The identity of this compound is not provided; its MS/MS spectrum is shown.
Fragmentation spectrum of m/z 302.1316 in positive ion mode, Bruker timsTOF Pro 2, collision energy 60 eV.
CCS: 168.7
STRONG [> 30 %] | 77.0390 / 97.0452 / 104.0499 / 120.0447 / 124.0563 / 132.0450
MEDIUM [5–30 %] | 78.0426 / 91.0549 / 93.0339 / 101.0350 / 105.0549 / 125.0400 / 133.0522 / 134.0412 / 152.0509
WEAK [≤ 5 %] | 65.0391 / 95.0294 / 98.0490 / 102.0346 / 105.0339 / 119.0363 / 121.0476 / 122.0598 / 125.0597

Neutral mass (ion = [M+H]+): 302.1316 - 1.0073 = 301.1243 Da.
Candidates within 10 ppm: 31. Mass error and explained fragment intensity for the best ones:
C13H17F2N3O3 +1.7 ppm, 100%
C16H16FN3O2 +5.5 ppm, 99%
C13H20FN3O2S -5.7 ppm, 100%
Equal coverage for C13H17F2N3O3 and C13H20FN3O2S in the MS/MS; the formula we report is C13H17F2N3O3 (+1.7 ppm, RDBE 6).
Subformula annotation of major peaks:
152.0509 C8H7FNO+, loss of C5H11FN2O2
125.0400 C7H6FO+, loss of C6H12FN3O2
124.0563 C7H7FN+, loss of C6H11FN2O3
120.0447 C7H6NO+, loss of C6H12F2N2O2
104.0499 C7H6N+, loss of C6H12F2N2O3
97.0452 C6H6F+, loss of C7H12FN3O3
77.0390 C6H5+, loss of C7H13F2N3O3; phenyl
Structure: CC(C)NC(=O)NC(=O)CNc1ccccc1OC(F)F (C13H17F2N3O3).
